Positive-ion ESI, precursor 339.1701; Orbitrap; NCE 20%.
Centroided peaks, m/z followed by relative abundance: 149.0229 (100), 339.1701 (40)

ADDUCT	[M+H]+
FORMULA	C20H22N2O3
FRAGMENTS	149.0229 C8H5O3+
SMILES	Cc1cccc(C)c1N1CCN(C(=O)c2ccc3c(c2)OCO3)CC1
